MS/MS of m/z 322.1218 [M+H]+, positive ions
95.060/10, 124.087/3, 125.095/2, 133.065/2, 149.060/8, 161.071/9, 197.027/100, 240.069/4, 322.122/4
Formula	C15H19N3O3S
Smiles	CC1Cc2cc(S(=O)(=O)N(C)Cc3cnn(C)c3)ccc2O1
Instrument	Orbitrap ID-X
Collision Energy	NCE 30
